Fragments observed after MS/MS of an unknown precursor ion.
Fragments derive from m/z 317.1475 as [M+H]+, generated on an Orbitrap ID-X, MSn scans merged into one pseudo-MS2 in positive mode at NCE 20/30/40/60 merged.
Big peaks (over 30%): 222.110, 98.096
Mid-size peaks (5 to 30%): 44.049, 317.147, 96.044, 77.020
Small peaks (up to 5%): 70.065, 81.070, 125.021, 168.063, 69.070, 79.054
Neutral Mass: 316.1399
Fragments: 222.110 C10H15F3NO+; 125.021 C4H4F3O+; 98.096 C6H12N+; 96.044 C5H6NO+; 81.070 C6H9+; 77.020 C3H3F2+; 70.065 C4H8N+; 44.049 C2H6N+
Formula: C15H19F3N2O2
Rdbe: 6
Groups: amide; pyridine; piperidine; trifluoromethyl
Smiles: O=C(CCC(F)(F)F)N1CCCC(COc2ccncc2)C1
